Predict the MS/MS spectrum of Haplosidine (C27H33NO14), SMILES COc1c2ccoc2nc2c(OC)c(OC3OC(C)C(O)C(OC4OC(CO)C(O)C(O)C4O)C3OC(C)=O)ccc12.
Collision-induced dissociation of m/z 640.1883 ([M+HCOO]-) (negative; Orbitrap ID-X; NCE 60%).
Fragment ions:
59.0137 (6) C2H3O2-; 73.0294 (2) C3H5O2-; 214.0139 (100); 229.0370 (22); 244.0603 (4) C13H10NO4-
